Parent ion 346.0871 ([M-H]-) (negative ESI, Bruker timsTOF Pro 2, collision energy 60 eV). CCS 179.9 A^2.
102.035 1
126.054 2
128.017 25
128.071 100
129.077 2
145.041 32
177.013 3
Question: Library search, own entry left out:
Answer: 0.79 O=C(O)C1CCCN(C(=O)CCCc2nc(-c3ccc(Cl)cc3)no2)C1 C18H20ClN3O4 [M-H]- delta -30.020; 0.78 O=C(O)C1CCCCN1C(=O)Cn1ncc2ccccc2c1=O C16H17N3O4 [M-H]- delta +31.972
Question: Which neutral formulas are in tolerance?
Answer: C16H17N3O4S (+1.2 ppm), C13H24ClF2NOS2 (-3.5 ppm), C12H18F4NO4P (+9.9 ppm); 86 CHNOPSFCl formulas within 10 ppm
Question: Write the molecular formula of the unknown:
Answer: C16H17N3O4S
Question: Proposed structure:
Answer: O=C(O)C1CCN(C(=O)CSc2nnc(-c3ccccc3)o2)CC1
